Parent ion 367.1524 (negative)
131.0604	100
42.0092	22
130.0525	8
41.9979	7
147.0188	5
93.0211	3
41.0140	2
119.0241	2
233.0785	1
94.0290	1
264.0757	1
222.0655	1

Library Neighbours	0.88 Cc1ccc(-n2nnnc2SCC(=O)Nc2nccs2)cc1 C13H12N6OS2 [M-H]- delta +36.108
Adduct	[M-H]-
Formula	C18H20N6O3
Smiles	COCCOc1cc(C(=O)NCc2nnnn2-c2ccc(C)cc2)ccn1
Instrument	Orbitrap ID-X
Collision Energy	60% (normalized)
